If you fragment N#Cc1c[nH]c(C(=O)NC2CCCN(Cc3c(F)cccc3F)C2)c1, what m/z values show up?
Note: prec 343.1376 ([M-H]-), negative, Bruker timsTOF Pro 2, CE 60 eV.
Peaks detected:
    90.022; 36%
    91.031; 100%
    93.014; 4%
    113.021; 2%
    116.026; 4%
    117.045; 4%
    118.017; 16%
    134.036; 6%
    158.036; 4%
    160.052; 43%
    173.059; 3%
    186.067; 4%
    215.094; 2%
    229.110; 6%
Collision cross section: 185.1
